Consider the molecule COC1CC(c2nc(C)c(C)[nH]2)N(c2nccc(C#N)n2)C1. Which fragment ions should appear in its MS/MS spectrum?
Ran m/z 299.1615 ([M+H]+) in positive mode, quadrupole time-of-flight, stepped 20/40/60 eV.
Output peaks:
97.077 8% [C5H9N2+] / 104.025 9% [C5H2N3+] / 118.040 4% [C6H4N3+] / 123.092 13% [C7H11N2+] / 132.069 5% [C8H8N2+] / 133.052 5% [C6H5N4+] / 135.092 6% [C8H11N2+] / 144.057 4% [C8H6N3+] / 145.052 49% [C7H5N4+] / 147.092 100% [C9H11N2+] / 151.087 4% [C8H11N2O+] / 171.067 25% [C9H7N4+] / 177.078 30% [C8H9N4O+] / 203.094 17% [C10H11N4O+] / 267.136 16% [C14H15N6+] / 299.162 47% [C15H19N6O+]
